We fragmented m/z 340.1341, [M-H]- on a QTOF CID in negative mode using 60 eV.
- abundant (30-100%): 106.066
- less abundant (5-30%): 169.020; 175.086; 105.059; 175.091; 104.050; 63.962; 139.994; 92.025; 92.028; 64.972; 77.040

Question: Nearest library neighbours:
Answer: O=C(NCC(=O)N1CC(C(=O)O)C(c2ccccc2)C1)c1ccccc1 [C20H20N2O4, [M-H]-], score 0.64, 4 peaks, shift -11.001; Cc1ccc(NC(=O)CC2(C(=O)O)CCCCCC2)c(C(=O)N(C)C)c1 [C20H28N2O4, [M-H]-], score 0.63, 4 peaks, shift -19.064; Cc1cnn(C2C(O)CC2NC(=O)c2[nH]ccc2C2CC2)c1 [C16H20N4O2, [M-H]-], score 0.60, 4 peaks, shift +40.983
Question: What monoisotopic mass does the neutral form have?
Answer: 341.1409
Question: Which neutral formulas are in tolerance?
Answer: C15H23N3O4S (+1.3 ppm), C10H24ClN7O2S (+3.8 ppm), C15H26ClF2NOS (+6.5 ppm), C14H26F2NO2PS (+7.0 ppm); 53 CHNOPSFCl formulas within 10 ppm
Question: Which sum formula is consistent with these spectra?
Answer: C15H23N3O4S
Question: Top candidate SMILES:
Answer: CNS(=O)(=O)c1ccc(C(=O)NC(C)CN2CCOCC2)cc1
